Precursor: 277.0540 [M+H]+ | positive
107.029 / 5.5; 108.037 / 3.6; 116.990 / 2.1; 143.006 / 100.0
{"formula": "C14H10ClFN2O", "fragments": "143.006 C7H5ClF+; 108.037 C7H5F+; 107.029 C7H4F+", "smiles": "Cc1ccn(Cc2ccc(F)cc2Cl)c(=O)c1C#N", "name": "1-[(2-chloro-4-fluorophenyl)methyl]-4-methyl-2-oxo-1,2-dihydropyridine-3-carbonitrile", "instrument": "Bruker timsTOF Pro 2", "collision_energy": "40 eV", "ccs": "158.8"}
